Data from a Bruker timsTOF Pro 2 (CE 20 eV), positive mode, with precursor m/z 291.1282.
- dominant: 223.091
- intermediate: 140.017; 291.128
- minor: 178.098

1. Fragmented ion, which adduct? [M+H]+
2. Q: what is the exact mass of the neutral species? 290.1201
3. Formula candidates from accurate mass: C11H19FN4O2S (-1.2 ppm), C14H18N4OS (+2.7 ppm), C13H20ClFN2O2 (+4.1 ppm), C12H20FN2O3P (+4.7 ppm), C11H22N4OS2 (-8.9 ppm); 29 CHNOPSFCl formulas within 10 ppm
4. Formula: C14H18N4OS
5. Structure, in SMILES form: Cc1nc(C)c(C(=O)N2CCCC2Cn2cccn2)s1
